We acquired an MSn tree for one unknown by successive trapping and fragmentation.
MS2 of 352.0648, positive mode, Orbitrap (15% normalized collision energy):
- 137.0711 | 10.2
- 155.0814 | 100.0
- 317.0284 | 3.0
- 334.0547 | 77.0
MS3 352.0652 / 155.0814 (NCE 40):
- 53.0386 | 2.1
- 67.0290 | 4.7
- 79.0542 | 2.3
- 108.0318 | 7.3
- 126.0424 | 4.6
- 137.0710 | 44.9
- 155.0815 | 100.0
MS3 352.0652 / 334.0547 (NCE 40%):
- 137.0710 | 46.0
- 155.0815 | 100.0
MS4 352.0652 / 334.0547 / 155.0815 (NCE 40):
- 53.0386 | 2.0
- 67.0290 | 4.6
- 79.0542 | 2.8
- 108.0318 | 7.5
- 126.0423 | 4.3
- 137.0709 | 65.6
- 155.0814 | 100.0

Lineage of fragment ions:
C15H19BrN3O2+, minus H2O gives C15H17BrN3O+
Question: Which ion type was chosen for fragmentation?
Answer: [M+H]+
Question: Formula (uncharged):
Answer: C15H18BrN3O2
Question: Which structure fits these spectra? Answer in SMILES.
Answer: CCCc1cc(C(=O)NCC(O)c2cccc(Br)c2)n[nH]1
